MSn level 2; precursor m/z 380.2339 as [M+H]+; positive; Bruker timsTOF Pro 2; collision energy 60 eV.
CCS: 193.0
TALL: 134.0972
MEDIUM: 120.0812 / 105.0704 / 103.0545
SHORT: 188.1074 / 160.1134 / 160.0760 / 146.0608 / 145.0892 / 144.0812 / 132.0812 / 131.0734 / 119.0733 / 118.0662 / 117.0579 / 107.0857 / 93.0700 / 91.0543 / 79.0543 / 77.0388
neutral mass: 379.2260
fragments: 188.1074 C12H14NO+, 134.0972 C9H12N+, 120.0812 C8H10N+, 105.0704 C8H9+, 103.0545 C8H7+, 91.0543 C7H7+, 79.0543 C6H7+, 77.0388 C6H5+
formula: C23H29N3O2
smiles: Cc1cccc(N2CC(C(=O)NCC(c3ccccc3)N(C)C)CC2=O)c1C
